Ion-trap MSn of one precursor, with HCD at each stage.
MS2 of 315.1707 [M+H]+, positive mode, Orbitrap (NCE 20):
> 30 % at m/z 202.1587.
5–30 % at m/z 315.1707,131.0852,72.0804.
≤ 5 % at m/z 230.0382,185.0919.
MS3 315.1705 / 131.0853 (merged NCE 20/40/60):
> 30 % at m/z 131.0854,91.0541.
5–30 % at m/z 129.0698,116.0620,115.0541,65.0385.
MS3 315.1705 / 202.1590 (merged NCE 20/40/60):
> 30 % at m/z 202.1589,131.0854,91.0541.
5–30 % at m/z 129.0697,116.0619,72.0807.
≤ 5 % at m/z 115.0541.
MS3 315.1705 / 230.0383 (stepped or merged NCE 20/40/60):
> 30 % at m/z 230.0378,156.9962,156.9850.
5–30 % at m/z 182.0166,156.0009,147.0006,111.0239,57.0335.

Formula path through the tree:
C18H23N2O3+, minus C8H12N2O3 gives C10H11+
C18H23N2O3+, minus C4H3NO3 gives C14H20N+
Formula: C18H22N2O3. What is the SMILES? CCCN(Cc1nc(C(=O)O)co1)C1CCc2ccccc2C1.
